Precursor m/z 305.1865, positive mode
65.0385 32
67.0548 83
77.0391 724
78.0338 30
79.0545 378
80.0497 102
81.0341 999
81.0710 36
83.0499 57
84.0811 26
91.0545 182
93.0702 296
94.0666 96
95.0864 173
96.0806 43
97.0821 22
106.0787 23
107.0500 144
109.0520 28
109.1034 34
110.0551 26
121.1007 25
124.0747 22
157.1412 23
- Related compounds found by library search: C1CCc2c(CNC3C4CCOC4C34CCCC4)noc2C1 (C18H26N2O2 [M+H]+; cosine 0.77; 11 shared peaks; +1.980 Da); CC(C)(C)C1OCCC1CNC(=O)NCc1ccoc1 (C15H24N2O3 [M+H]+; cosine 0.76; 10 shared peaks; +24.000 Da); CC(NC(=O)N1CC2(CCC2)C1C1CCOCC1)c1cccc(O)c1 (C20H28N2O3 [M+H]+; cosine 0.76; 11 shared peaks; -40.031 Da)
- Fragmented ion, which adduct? [M+H]+
- Exact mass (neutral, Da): 304.1787
- Identify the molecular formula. C17H24N2O3
- Assigned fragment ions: 81.0341 C5H5O+; 79.0545 C6H7+; 77.0391 C6H5+
- Proper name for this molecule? rac-3-[(1R,2R)-2-(furan-2-yl)cyclopropyl]-1-{7-oxaspiro[4.5]decan-10-yl}urea
- Annotation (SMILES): O=C(NC1CC1c1ccco1)NC1CCOCC12CCCC2
- MS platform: Bruker timsTOF Pro 2
- Collision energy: 60 eV
- CCS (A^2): 168.3
